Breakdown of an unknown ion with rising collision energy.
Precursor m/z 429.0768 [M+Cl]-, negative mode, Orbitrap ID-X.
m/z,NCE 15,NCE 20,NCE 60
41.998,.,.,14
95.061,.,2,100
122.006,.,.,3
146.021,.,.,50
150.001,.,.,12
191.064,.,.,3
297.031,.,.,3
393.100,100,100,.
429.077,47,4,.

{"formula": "C18H17F3N4OS", "smiles": "Cc1cc(C)n(C(CNC(=O)c2ccc(C(F)(F)F)nc2)c2ccsc2)n1"}
